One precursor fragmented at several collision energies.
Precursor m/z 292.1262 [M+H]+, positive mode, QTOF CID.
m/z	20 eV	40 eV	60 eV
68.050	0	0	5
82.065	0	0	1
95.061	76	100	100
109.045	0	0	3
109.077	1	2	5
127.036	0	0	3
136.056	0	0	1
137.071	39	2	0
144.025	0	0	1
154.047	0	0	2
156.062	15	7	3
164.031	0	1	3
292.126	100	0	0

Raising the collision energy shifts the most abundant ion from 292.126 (C15H16F2N3O+) to 95.061 (C5H7N2+).
Q: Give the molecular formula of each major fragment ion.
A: 156.062 C8H8F2N+; 137.071 C7H9N2O+; 95.061 C5H7N2+
Q: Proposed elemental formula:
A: C15H15F2N3O
Q: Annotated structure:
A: Cn1cc(CCC(=O)N2CCc3c(F)ccc(F)c32)cn1
